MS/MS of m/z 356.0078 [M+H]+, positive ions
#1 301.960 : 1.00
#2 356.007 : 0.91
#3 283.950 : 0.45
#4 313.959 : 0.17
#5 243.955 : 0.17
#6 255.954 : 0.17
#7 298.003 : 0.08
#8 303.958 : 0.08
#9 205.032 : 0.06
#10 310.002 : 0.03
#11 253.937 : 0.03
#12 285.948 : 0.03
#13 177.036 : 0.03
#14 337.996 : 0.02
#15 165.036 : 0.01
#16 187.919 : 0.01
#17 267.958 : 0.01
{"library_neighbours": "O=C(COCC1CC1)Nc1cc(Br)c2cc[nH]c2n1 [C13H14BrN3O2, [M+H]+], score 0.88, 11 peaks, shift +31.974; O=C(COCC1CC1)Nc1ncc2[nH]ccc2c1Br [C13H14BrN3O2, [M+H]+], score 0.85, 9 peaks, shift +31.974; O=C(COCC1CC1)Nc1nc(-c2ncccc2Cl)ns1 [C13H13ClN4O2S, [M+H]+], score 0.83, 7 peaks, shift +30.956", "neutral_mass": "354.9990", "formula": "C13H14BrN3O2S", "fragments": "313.959 C10H9BrN3O2S+; 301.960 C9H9BrN3O2S+; 283.950 C9H7BrN3OS+; 255.954 C8H7BrN3S+; 243.955 C7H7BrN3S+", "groups": "amide, thiophene, pyrazole, aryl bromide", "name": "N-[3-(5-bromothiophen-2-yl)-1H-pyrazol-5-yl]-2-(cyclopropylmethoxy)acetamide", "smiles": "O=C(COCC1CC1)Nc1cc(-c2ccc(Br)s2)n[nH]1", "instrument": "Bruker timsTOF Pro 2", "collision_energy": "20 eV", "ccs": "180.0"}
